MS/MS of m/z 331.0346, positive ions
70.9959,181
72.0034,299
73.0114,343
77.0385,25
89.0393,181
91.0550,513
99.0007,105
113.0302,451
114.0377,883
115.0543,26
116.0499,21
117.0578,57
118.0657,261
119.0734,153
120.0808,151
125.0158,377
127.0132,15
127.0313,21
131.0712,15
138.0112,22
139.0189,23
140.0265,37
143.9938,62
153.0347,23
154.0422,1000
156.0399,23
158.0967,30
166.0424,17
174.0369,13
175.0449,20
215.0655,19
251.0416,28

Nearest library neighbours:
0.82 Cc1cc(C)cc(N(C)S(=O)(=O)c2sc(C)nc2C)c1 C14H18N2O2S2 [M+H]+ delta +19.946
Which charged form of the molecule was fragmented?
[M+H]+
Elemental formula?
C13H15ClN2O2S2
Structure, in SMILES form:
Cc1nc(C)c(S(=O)(=O)N(C)c2ccc(C)c(Cl)c2)s1
Exam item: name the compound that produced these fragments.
N-(3-chloro-4-methylphenyl)-N,2,4-trimethyl-1,3-thiazole-5-sulfonamide
Instrument:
Bruker timsTOF Pro 2
CE:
60 eV
Collision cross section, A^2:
171.1
